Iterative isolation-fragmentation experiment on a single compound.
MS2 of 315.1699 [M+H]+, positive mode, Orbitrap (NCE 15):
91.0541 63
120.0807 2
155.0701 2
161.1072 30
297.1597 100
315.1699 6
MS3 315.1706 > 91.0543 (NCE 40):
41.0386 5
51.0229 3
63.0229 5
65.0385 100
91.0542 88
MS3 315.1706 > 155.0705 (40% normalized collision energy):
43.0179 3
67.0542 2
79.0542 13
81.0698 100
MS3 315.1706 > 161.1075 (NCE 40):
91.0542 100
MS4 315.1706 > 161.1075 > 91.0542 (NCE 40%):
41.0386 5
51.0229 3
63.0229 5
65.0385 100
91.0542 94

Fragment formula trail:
C18H23N2O3+ -(C11H16N2O3)-> C7H7+
C18H23N2O3+ -(C10H12N2)-> C8H11O3+
C18H23N2O3+ -(C8H10O3)-> C10H13N2+ -(C3H6N2)-> C7H7+
{"formula": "C18H22N2O3", "smiles": "N#CCCN(Cc1ccccc1)C(=O)C1CCCCC1C(=O)O"}
